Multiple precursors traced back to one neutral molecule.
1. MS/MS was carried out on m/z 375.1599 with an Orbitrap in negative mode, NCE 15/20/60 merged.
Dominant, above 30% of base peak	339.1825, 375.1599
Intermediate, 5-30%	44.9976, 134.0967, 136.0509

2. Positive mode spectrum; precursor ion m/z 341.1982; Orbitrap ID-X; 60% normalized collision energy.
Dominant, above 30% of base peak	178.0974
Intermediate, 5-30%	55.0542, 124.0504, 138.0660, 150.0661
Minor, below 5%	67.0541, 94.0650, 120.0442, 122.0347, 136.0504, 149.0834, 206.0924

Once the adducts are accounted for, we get 340.1905 from 375.1599 as [M+Cl]-; 340.1909 from 341.1982 as [M+H]+.
Formula	C19H24N4O2
Fragments	from the [M+H]+ precursor, 178.0974 C9H12N3O+; 150.0661 C7H8N3O+; 138.0660 C6H8N3O+; 124.0504 C5H6N3O+; 55.0542 C4H7+
Name	1-(6-OXO-1,6-DIHYDROPYRIDAZIN-4-YL)-N-[3-(PROPAN-2-YL)PHENYL]PIPERIDINE-3-CARBOXAMIDE
Smiles	CC(C)c1cccc(NC(=O)C2CCCN(c3cn[nH]c(=O)c3)C2)c1
